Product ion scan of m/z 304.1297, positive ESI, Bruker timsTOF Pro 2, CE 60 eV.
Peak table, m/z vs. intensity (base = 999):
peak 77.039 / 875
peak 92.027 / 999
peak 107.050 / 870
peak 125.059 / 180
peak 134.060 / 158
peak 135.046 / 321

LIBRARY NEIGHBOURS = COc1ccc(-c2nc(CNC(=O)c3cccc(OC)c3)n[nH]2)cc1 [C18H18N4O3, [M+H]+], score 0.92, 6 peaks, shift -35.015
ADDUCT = [M+H]+
FORMULA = C15H17N3O4
DIAGNOSTIC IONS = 135.046 = methylenedioxybenzyl or methoxybenzoyl; 77.039 = phenyl
RDBE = 9
SMILES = COc1cccc(C(=O)NC2COCC2Oc2cn[nH]c2)c1
